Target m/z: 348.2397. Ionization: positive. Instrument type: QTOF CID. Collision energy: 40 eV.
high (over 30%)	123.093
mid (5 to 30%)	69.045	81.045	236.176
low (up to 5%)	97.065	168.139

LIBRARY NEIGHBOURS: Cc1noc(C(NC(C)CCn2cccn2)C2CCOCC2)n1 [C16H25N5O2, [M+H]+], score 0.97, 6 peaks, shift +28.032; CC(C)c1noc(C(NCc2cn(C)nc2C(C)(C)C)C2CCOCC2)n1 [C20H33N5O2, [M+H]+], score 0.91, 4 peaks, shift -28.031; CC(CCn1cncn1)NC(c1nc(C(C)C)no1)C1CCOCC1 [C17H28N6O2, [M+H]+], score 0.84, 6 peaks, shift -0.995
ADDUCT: [M+H]+
FORMULA: C18H29N5O2
RDBE: 7
SMILES: c1(C(C)C)noc(C(NC(C)CCn2cccn2)C2CCOCC2)n1
NAME: [(oxan-4-yl)[3-(propan-2-yl)-1,2,4-oxadiazol-5-yl]methyl][4-(1H-pyrazol-1-yl)butan-2-yl]amine
